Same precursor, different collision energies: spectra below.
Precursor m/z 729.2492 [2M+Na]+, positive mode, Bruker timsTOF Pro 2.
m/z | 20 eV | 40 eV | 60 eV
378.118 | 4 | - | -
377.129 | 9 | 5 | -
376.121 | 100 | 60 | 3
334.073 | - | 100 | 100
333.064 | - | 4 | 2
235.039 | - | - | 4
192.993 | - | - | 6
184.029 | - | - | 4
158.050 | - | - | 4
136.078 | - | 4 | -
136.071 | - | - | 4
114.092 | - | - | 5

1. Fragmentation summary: 334.073 C14H17NNaO5S+
2. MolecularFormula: C17H23NO5S
3. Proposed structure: CC(C)S(=O)c1ccc(C(=O)N(CC(=O)O)C2CCOCC2)cc1
